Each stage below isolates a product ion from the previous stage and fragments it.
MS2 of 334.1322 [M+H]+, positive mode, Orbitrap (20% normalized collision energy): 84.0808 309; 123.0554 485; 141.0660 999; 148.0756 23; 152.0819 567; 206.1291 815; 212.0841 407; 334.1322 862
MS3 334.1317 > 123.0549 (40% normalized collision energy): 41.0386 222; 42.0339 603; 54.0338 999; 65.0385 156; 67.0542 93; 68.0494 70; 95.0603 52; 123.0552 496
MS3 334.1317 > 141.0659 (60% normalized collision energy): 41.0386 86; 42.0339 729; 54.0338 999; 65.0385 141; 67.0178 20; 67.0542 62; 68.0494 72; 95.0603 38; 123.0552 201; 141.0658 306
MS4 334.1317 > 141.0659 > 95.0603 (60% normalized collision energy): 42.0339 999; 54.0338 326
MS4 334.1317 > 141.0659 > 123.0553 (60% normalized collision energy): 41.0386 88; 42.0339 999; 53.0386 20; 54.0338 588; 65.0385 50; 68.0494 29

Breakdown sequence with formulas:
C17H21ClN3O2+ -(C11H14ClNO)-> C6H7N2O+
formula	C17H20ClN3O2
smiles	Cc1[nH]nc(C(=O)N2CCC(Oc3ccccc3Cl)CC2)c1C
